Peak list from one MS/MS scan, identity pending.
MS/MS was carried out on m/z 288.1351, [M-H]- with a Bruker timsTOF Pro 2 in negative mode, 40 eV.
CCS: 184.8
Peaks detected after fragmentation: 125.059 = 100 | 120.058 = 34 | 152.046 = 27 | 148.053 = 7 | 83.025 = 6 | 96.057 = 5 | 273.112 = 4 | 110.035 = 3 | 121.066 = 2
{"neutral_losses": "CH3 (a methyl radical) to 273.112", "formula": "C15H19N3O3", "smiles": "C(C)c1ccc(C(=O)Nc2c(C)nn(C)c2OC)c(O)c1"}
